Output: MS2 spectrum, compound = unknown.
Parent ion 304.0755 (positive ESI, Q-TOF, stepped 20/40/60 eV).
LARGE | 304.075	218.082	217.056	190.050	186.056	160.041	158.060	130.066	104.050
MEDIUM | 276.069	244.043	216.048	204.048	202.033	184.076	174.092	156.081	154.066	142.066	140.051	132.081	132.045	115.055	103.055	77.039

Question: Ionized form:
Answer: [M+H]+
Question: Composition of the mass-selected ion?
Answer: C14H14N3O3S+
Question: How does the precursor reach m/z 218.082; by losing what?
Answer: C2H2N2S
Question: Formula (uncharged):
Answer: C14H13N3O3S
Question: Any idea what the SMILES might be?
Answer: COC(=O)c1cccc2c1CCCN2C(=O)c1cnns1
Question: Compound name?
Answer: methyl 1-(1,2,3-thiadiazole-5-carbonyl)-1,2,3,4-tetrahydroquinoline-5-carboxylate
